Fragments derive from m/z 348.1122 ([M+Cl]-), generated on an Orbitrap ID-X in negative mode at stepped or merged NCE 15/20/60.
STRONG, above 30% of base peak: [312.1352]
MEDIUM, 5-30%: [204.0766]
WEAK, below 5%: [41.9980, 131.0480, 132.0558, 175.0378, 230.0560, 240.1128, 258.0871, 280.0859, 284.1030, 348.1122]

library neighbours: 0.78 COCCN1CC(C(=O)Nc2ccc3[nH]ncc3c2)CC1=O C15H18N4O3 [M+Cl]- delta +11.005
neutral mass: 313.1426
formula: C17H19N3O3
groups: ester, amide, pyridine, pyrazole
smiles: CCOC(=O)c1cnn2ccc(NC(=O)C3CC=CCC3)cc12
